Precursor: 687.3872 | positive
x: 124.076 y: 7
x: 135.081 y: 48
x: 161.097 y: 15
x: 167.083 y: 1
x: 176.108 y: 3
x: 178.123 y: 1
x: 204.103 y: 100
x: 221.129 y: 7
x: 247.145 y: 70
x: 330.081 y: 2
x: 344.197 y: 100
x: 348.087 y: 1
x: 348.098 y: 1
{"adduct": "[2M+H]+", "neutral_mass": "343.1896", "formula": "C19H25N3O3", "fragments": "344.197 C19H26N3O3+; 247.145 C14H19N2O2+; 204.103 C12H14NO2+; 161.097 C11H13O+; 135.081 C9H11O+", "smiles": "C1CCc2cc(OC)ccc2CN1C(=O)NC(C)c1c(C)noc1C", "instrument": "Bruker timsTOF Pro 2", "collision_energy": "stepped 20/40/60 eV", "ccs": "251.3"}
